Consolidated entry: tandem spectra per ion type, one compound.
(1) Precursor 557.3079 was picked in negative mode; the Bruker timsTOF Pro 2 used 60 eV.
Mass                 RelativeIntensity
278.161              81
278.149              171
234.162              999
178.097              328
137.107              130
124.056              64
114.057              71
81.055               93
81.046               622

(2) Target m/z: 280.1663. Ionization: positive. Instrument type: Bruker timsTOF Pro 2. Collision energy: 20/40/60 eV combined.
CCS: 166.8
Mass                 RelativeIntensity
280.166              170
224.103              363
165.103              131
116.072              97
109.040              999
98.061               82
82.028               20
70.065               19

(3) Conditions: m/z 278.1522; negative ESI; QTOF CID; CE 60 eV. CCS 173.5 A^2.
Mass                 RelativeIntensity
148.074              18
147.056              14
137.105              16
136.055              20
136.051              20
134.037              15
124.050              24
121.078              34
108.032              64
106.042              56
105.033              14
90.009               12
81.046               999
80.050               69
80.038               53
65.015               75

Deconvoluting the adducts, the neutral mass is 279.1576 from 557.3079 as [2M-H]-; 279.1590 from 280.1663 as [M+H]+; 279.1595 from 278.1522 as [M-H]-.
- Formula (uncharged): C14H21N3O3
- Which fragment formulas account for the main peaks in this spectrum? from the [M-H]- precursor, 108.032 C5H4N2O-; 106.042 C5H4N3-; 81.046 C4H5N2-; 80.050 C5H6N-; 80.038 C4H4N2-
- Structure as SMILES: Cc1c(C(=O)N2CCC(C(=O)O)C2)cnn1C(C)(C)C
- State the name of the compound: 1-(1-tert-butyl-5-methyl-1H-pyrazole-4-carbonyl)pyrrolidine-3-carboxylic acid
